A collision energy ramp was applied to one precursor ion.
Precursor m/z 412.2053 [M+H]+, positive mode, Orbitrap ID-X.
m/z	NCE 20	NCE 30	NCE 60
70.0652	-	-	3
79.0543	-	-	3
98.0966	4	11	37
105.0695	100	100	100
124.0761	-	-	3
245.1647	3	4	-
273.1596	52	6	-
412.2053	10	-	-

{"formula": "C23H29N3O2S", "smiles": "CSc1cccc(NC(=O)N2CCCC(C)(C(=O)NCc3ccc(C)cc3)C2)c1", "name": "3-METHYL-N3-[(4-METHYLPHENYL)METHYL]-N1-[3-(METHYLSULFANYL)PHENYL]PIPERIDINE-1,3-DICARBOXAMIDE"}
